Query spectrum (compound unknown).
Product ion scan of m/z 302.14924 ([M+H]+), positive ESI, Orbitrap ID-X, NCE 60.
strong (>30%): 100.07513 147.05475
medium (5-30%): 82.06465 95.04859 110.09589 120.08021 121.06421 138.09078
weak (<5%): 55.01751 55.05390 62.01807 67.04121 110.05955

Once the [M+H]+ adduct is accounted for, M = 302.14924 - 1.0073 = 301.1420 Da.
For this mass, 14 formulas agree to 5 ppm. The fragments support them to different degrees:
C10H20N7O2P +1.2 ppm, 99%
C16H19N3O3 -2.3 ppm, 99%
C9H16FN9O2 +2.9 ppm, 99%
C9H19N9OS -4.5 ppm, 100%
Tie-break: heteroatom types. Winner C16H19N3O3 (-2.3 ppm, RDBE 9); runner-up C9H19N9OS needs more element kinds.
With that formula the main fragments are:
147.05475 C8H7N2O+, loss of C8H13NO2
138.09078 C8H12NO+, loss of C8H8N2O2
121.06421 C8H9O+, loss of C8H11N3O2
120.08021 C8H10N+, loss of C8H10N2O3
110.09589 C7H12N+, loss of C9H8N2O3
100.07513 C5H10NO+, loss of C11H10N2O2
95.04859 C6H7O+, loss of C10H13N3O2
82.06465 C5H8N+, loss of C11H12N2O3
Annotated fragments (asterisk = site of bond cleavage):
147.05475 *n1cnc2ccccc2c1=O
138.09078 *CC(=O)CC1NCCCC1*
100.07513 *C1NCCCC1O
82.06465 *C1CCCNC1*
Which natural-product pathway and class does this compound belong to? Alkaloids / Anthranilic acid alkaloids / Quinazoline alkaloids
Verdict: Febrifugine, formula C16H19N3O3, SMILES C1CNC(CC(=O)Cn2cnc3ccccc3c2=O)C(O)C1.
